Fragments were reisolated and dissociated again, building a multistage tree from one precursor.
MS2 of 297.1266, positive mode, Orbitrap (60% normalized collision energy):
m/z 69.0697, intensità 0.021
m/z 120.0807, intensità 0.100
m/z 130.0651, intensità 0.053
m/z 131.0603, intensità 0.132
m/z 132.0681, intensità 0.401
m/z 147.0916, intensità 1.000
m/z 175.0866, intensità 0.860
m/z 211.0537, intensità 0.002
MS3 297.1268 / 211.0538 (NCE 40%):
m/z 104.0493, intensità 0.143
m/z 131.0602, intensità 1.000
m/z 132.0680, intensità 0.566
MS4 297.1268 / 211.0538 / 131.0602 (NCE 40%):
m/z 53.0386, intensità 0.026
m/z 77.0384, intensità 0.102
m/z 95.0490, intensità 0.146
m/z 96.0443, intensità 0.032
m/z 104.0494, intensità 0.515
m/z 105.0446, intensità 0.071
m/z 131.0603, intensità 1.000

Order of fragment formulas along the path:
C14H21N2O3S+, minus C5H10O gives C9H11N2O2S+, minus CH4O2S gives C8H7N2+
{"adduct": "[M+H]+", "formula": "C14H20N2O3S", "smiles": "Cc1cccc(C2=NC(C(C)C)CO2)c1NS(C)(=O)=O"}
